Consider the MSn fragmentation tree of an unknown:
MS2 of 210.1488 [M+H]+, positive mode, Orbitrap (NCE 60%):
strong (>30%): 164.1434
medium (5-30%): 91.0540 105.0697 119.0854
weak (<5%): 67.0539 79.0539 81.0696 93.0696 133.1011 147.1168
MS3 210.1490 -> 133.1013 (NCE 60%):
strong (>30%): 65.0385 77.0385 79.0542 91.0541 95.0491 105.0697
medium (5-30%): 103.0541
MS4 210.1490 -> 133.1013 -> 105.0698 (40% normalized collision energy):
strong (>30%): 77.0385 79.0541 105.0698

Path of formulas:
C12H20NO2+ -(C2H7NO2)-> C10H13+ -(C2H4)-> C8H9+
FORMULA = C12H19NO2
SMILES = NC(C(=O)O)C12CC3CC(CC(C3)C1)C2
